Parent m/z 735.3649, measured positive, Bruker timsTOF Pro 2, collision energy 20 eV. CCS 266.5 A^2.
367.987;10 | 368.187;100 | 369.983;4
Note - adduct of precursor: [2M+H]+
What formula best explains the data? C22H25NO4
Peak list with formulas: 368.187 C22H26NO4+
